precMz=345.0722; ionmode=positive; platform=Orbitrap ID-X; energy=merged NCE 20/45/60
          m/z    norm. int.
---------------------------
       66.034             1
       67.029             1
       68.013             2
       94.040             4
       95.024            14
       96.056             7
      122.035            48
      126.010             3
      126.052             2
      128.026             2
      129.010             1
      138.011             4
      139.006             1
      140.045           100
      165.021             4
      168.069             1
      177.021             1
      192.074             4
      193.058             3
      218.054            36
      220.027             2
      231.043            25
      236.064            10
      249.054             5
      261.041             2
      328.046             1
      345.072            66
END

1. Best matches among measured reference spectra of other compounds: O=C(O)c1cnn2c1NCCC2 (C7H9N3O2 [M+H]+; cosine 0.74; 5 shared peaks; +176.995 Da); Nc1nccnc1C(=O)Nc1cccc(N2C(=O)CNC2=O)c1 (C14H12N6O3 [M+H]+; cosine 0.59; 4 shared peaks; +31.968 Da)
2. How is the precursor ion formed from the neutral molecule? [M+H]+
3. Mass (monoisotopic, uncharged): 344.0652
4. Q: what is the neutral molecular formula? C14H12ClF3N4O
5. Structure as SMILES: O=C(Nc1ccc(Cl)cc1)c1cnn2c1NCCC2C(F)(F)F
